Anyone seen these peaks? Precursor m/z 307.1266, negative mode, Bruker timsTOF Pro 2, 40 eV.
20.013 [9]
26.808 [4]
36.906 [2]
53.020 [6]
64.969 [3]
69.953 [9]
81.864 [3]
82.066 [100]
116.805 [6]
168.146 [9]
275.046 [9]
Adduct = [M-H]-
Neutral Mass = 308.1336
Formula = C16H18F2N2O2
Fragments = 82.066 C5H8N-
Smiles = CCC(C)(C#N)C(=O)NC1CCOC1c1ccc(F)c(F)c1
